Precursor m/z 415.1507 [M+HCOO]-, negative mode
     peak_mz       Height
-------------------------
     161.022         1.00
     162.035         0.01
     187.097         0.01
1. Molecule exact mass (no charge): 370.1504
2. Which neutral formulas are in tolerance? C20H25ClF2O2 (+3.7 ppm), C18H21F3N2O3 (+5.6 ppm), C15H25ClF6O (+7.3 ppm), C11H27ClN8S2 (+9.8 ppm); 90 CHNOPSFCl formulas within 10 ppm
3. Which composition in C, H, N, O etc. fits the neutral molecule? C18H21F3N2O3
4. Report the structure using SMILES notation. O=C(COc1ccccc1C(F)(F)F)NC1CCN(C(=O)C2CC2)CC1
5. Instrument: Bruker timsTOF Pro 2
6. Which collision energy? 40 eV
7. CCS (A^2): 198.1
